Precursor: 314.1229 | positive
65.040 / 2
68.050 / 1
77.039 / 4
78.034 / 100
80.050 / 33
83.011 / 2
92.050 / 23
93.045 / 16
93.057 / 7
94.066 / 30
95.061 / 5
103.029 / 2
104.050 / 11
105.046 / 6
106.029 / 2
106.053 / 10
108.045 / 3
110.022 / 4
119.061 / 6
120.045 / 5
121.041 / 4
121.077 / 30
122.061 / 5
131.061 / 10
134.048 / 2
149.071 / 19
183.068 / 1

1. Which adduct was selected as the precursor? [M+H]+
2. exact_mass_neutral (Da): 313.1150
3. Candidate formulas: C13H14F3N5O (+1.8 ppm), C12H25Cl2N3S (+3.2 ppm), C10H15N7O5 (+6.9 ppm), C15H17F2NO4 (+9.8 ppm); 37 CHNOPSFCl formulas within 10 ppm
4. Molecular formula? C13H14F3N5O
5. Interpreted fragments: 149.071 C8H9N2O+, 121.077 C7H9N2+, 104.050 C7H6N+, 93.045 C5H5N2+, 78.034 C5H4N+
6. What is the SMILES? C(=O)(Nc1cnn(CC(F)(F)F)c1)c1cccnc1N(C)C
7. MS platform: Bruker timsTOF Pro 2
8. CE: 60 eV
9. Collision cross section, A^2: 173.8
